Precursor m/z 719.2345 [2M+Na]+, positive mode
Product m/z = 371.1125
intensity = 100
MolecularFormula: C19H16N4O3
Annotated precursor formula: C38H32N8NaO6+
Assign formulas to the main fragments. 371.1125 C19H16N4NaO3+
Instrument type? Bruker timsTOF Pro 2
Which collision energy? 20 eV
CCS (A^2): 249.0
